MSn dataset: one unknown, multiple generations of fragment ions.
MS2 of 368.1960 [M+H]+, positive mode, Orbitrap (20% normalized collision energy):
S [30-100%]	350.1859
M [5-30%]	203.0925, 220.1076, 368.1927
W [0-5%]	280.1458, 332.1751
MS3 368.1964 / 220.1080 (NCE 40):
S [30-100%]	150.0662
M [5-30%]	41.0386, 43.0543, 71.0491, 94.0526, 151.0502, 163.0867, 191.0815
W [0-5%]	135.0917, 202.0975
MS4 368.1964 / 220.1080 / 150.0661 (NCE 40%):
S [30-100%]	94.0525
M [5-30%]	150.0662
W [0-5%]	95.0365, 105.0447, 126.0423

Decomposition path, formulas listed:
C21H26N3O3+, minus C10H12O gives C11H14N3O2+, minus C4H6O gives C7H8N3O+
Q: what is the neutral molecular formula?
C21H25N3O3
SMILES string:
CC(C)C(=O)Nc1cc(C(=O)N2CCC(O)(c3ccccc3)CC2)ccn1
